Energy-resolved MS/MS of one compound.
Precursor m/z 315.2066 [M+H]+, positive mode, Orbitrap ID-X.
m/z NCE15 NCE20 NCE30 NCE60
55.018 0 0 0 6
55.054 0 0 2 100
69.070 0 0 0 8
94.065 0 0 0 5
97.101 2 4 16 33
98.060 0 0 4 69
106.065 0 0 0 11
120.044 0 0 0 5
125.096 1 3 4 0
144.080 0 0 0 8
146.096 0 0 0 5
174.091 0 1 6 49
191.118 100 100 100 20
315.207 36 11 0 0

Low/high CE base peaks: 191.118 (C11H15N2O+) / 55.054 (C4H7+).
FORMULA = C19H26N2O2
SMILES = O=C(CC1CCCCC1)NCC1CC(=O)N(c2ccccc2)C1
